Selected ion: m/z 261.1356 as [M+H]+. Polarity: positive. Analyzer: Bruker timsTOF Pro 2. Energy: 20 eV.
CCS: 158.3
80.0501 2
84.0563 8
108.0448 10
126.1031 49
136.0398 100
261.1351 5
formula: C13H16N4O2
smiles: CC(C)n1nccc1NC(=O)Cn1ccccc1=O
